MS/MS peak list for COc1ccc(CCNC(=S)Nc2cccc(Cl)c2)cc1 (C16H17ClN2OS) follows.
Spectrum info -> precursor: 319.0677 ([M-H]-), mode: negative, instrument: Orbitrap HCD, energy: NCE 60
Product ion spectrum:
| m/z | rel. int. | ion |
|---|---|---|
| 126.0108 | 100 |  |
| 57.9751 | 13 | CNS- |
| 151.0059 | 8 |  |
